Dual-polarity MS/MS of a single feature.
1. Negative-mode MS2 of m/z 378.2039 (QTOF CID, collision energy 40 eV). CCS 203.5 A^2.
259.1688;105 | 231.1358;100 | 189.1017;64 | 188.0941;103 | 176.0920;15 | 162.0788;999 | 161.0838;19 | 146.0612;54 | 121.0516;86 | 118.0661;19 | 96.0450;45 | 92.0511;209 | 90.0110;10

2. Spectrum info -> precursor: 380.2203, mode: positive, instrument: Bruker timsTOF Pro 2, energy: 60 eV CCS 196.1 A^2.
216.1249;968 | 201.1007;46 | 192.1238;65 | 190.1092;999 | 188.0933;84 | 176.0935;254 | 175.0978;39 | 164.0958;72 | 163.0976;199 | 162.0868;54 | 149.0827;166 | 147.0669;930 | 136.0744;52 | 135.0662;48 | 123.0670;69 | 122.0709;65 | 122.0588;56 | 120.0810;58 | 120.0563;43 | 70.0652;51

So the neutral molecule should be 379.2112 from 378.2039 as [M-H]-, 379.2130 from 380.2203 as [M+H]+.
{"formula": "C20H25N7O", "fragments": "from the [M+H]+ precursor, 216.1249 C11H14N5+; 190.1092 C9H12N5+; 176.0935 C8H10N5+; 149.0827 C7H9N4+; 147.0669 C7H7N4+", "smiles": "Cc1nc(N2CCN(C(C)C(=O)Nc3ccccc3)CC2)c2cnn(C)c2n1", "name": "2-(4-{1,6-dimethyl-1H-pyrazolo[3,4-d]pyrimidin-4-yl}piperazin-1-yl)-N-phenylpropanamide"}
